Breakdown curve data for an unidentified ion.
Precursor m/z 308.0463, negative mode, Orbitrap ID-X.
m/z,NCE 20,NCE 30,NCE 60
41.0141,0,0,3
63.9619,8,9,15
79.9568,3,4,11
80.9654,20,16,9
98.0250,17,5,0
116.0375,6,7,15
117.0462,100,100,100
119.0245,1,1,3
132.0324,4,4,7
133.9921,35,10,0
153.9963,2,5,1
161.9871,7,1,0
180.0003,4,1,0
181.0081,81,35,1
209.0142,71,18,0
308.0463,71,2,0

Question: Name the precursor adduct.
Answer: [M-H]-
Question: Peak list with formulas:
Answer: 209.0142 C7H5N4O2S-; 133.9921 C3H4NO3S-; 98.0250 C4H4NO2-; 79.9568 O3S-; 63.9619 O2S-
Question: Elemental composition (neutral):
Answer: C11H11N5O4S
Question: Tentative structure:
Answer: O=C(O)C1(NS(=O)(=O)c2ccc(-n3cnnn3)cc2)CC1
